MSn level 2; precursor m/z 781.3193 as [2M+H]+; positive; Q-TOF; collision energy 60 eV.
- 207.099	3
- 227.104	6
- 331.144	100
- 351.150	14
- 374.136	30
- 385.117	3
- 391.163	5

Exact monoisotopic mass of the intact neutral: 390.1555
What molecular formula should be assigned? C21H21F3N2O2
For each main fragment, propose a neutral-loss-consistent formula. 391.163 C21H22F3N2O2+; 351.150 C21H20FN2O2+; 227.104 C13H14F3+
Degrees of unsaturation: 11
Translate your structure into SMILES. NC(=O)c1cccc(NC(=O)C2(c3cccc(C(F)(F)F)c3)CCCCC2)c1
